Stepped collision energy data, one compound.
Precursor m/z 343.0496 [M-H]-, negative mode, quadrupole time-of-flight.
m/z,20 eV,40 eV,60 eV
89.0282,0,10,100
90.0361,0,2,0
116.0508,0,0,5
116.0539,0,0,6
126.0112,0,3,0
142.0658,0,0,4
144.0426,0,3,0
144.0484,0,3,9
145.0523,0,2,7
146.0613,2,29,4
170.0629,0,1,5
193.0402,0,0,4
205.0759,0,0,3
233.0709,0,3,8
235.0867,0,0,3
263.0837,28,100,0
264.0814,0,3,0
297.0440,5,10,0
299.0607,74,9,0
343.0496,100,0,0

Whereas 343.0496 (C17H12ClN2O4-) is the most intense fragment under gentle conditions, 89.0282 (C6H3N-) prevails under harsh ones.
fragments	299.0607 C16H12ClN2O2-, 263.0837 C16H11N2O2-, 146.0613 C9H8NO-, 89.0282 C6H3N-
formula	C17H13ClN2O4
smiles	O=C1CCc2cc(C(=O)Nc3cc(Cl)cc(C(=O)O)c3)ccc2N1
name	3-chloro-5-(2-oxo-1,2,3,4-tetrahydroquinoline-6-amido)benzoic acid
